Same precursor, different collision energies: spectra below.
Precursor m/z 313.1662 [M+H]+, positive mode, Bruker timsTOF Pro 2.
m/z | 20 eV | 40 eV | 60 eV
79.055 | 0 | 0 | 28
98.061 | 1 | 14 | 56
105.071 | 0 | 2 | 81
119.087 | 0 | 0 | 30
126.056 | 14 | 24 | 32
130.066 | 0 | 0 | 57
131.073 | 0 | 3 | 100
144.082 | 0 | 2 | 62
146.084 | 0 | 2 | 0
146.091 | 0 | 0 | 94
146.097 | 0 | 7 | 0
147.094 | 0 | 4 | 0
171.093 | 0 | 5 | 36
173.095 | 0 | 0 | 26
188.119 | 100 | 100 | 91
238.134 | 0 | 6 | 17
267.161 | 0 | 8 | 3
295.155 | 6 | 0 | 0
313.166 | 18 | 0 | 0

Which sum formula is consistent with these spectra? C17H20N4O2
Give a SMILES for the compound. c1(C)cc(C)cc(-c2cc(NC(=O)C3CCNC(=O)C3)[nH]n2)c1
Molecule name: N-[3-(3,5-dimethylphenyl)-1H-pyrazol-5-yl]-2-oxopiperidine-4-carboxamide
